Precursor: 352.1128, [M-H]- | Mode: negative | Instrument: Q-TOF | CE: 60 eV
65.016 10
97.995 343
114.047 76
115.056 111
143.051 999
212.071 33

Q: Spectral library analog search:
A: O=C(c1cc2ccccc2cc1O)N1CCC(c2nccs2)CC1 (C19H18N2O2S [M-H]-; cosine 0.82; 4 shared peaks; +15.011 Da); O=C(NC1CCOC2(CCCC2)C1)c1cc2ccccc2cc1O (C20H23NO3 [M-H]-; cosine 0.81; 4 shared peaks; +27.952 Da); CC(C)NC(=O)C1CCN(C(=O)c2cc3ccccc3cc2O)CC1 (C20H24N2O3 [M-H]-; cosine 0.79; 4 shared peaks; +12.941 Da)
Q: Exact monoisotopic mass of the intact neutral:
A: 353.1198
Q: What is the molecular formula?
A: C19H19N3O2S
Q: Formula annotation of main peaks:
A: 143.051 C10H7O-, 115.056 C9H7-, 97.995 C3H2N2S-
Q: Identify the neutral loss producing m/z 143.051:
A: C9H11N3OS
Q: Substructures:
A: amide, phenol, benzene ring, thiazole
Q: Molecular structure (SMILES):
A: O=C(c1cc2ccccc2cc1O)N1CCCN(c2nccs2)CC1
